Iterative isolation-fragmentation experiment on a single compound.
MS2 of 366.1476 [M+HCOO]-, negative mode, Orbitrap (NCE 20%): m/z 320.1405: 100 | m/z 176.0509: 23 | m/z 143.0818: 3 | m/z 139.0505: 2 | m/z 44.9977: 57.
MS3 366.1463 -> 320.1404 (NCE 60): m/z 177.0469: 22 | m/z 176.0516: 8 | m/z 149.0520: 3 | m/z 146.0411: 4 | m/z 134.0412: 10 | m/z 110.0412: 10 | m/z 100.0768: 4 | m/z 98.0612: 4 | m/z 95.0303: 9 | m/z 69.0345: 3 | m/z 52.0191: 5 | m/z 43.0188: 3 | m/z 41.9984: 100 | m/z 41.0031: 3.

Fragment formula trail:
C17H21FN3O5- -(CH2O2)-> C16H19FN3O3-
formula	C16H20FN3O3
smiles	O=C(NC1CC(=O)N(c2cccc(F)c2)C1)N1CCC(O)CC1
